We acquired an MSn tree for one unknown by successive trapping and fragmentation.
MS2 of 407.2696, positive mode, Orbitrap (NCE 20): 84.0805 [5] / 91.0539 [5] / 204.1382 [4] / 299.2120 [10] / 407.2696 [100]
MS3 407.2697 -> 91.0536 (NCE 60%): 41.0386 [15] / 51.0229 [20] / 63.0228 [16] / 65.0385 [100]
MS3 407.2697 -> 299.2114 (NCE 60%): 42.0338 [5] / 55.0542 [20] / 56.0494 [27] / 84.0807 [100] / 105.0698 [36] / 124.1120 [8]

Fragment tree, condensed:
C26H35N2O2+ -(C19H28N2O2)-> C7H7+
C26H35N2O2+ -(C7H8O)-> C19H27N2O+
adduct: [M+H]+
formula: C26H34N2O2
smiles: Cc1cccc(CC(=O)N2CCC(N3CCCC3COCc3ccccc3)CC2)c1
